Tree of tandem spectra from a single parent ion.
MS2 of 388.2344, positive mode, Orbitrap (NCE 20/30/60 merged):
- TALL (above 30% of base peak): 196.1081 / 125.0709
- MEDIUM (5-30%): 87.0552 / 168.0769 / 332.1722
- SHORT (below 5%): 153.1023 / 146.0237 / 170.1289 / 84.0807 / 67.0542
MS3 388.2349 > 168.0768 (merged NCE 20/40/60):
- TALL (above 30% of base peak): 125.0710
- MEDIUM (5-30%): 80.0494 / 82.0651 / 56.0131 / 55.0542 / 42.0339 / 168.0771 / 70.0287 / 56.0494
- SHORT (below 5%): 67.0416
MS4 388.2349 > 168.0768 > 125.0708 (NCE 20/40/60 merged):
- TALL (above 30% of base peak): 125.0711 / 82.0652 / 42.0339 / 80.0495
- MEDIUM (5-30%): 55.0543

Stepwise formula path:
C20H30N5O3+ -(C13H20N2O)-> C7H10N3O2+ -(CHNO)-> C6H9N2O+
- Which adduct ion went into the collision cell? [M+H]+
- MolecularFormula: C20H29N5O3
- Inferred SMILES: CC(C)(C)NC(=O)c1cccc(NC(=O)N2CCC(N3CCNC3=O)CC2)c1
